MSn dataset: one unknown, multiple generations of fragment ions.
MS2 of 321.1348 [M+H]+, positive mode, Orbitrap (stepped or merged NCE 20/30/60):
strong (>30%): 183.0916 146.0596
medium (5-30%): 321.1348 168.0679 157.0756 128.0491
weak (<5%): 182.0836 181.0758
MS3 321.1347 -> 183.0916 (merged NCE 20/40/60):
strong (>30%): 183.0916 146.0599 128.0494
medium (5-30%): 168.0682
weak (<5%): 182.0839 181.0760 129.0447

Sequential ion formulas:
C18H17N4O2+ -(C6H6N2O2)-> C12H11N2+
1. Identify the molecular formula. C18H16N4O2
2. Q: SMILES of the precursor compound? NC(=O)c1cc(OC2CN(c3ccc4ccccc4n3)C2)ccn1
